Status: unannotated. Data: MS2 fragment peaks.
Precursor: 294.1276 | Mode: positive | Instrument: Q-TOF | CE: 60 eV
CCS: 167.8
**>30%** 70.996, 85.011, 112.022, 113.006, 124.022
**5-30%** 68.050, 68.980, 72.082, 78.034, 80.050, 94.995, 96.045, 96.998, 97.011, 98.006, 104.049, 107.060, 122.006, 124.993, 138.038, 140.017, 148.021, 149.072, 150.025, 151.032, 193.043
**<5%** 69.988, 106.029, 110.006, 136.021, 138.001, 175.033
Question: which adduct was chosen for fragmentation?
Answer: [M+H]+
Question: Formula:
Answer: C14H19N3O2S
Question: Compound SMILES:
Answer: CC(=O)N(CCc1nc(-c2cnoc2C)cs1)C(C)C
